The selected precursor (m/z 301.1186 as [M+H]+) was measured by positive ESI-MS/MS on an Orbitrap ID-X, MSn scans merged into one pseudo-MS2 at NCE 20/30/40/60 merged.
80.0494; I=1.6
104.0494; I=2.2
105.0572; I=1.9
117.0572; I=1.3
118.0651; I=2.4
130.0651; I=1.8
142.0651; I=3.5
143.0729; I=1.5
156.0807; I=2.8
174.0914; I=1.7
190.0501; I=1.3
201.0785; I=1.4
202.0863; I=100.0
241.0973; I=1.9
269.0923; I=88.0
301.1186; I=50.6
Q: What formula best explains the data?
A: C16H16N2O4
Q: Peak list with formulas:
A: 269.0923 C15H13N2O3+, 202.0863 C12H12NO2+, 142.0651 C10H8N+
Q: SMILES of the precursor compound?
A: COC(=O)C1=C(N)OC2=C(C(=O)CCC2)C1c1cccnc1
